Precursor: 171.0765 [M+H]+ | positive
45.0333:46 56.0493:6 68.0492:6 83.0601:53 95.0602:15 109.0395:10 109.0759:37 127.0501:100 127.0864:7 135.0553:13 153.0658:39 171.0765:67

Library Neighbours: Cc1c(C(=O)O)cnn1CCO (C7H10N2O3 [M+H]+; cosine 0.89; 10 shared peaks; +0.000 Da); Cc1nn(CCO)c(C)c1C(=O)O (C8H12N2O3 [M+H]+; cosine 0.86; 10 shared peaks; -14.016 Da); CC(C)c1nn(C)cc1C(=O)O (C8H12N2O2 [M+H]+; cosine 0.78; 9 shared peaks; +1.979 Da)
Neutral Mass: 170.0691
Formula: C7H10N2O3
Fragments: 153.0658 C7H9N2O2+, 127.0501 C5H7N2O2+, 109.0759 C6H9N2+, 83.0601 C4H7N2+, 45.0333 C2H5O+
Instrument: Orbitrap ID-X
Collision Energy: NCE 30%
